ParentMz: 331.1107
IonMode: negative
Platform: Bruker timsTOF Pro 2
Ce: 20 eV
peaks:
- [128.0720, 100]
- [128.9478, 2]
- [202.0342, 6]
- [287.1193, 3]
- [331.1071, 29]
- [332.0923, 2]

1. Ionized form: [M-H]-
2. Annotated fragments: 287.1193 C16H16FN2O2-, 128.0720 C6H10NO2-
3. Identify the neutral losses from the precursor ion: CO2 (carbon dioxide) to 287.1193
4. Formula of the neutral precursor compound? C17H17FN2O4
5. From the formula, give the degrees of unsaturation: 10
6. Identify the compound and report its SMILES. N1(C(=O)Cc2coc(-c3ccc(F)cc3)n2)CCCC(C(=O)O)C1
